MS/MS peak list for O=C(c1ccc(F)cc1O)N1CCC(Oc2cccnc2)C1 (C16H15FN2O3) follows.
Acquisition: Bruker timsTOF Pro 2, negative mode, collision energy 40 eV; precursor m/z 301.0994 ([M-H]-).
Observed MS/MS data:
- dominant (above 30% of base peak): 94.030
- intermediate (5-30%): 206.062, 110.018, 111.025
- minor (below 5%): 188.052, 138.012
